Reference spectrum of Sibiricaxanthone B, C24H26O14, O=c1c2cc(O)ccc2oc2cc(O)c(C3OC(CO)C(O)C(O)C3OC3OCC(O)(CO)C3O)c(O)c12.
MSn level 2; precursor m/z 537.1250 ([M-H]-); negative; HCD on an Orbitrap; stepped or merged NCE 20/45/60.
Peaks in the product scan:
Ion m/z	rel. int.	Annotation
59.0132	51	C2H3O2-
71.0132	24	C3H3O2-
89.0238	30	C3H5O3-
243.0289	23	C13H7O5-
255.0290	14	C14H7O5-
256.0369	28	C14H8O5-
257.0446	19	C14H9O5-
267.0288	100	C15H7O5-
285.0396	66	C15H9O6-
297.0395	27	C16H9O6-
315.0500	98	C16H11O7-
537.1251	55	C24H25O14-
